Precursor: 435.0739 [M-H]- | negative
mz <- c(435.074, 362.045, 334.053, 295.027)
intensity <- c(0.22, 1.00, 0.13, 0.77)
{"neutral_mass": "436.0826", "candidate_formulas": "C15H14F2N10S2 (-0.1 ppm), C16H28Cl2FO4PS (+1.1 ppm), C17H22Cl2N2O7 (+1.8 ppm), C21H19ClF2N2O2S (-2.8 ppm), C23H17ClN2O5 (-3.3 ppm); 167 CHNOPSFCl formulas within 5 ppm", "formula": "C23H17ClN2O5", "rdbe": "16", "smiles": "COC(=O)COc1cc(-c2cccc(Cl)c2)nc2ccc(NC(=O)c3ccco3)cc12", "name": "METHYL 2-{[2-(3-CHLOROPHENYL)-6-(FURAN-2-AMIDO)QUINOLIN-4-YL]OXY}ACETATE", "instrument": "Orbitrap ID-X", "collision_energy": "stepped or merged NCE 20/30/60"}
